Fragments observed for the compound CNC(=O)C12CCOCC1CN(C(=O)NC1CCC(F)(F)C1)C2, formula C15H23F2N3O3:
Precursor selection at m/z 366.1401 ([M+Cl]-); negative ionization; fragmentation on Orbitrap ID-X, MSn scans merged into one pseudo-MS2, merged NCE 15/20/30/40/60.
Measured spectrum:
HIGH (30-100%): m/z 320.0886 / 44.9977 / 41.0030
MID (5-30%): m/z 366.1402
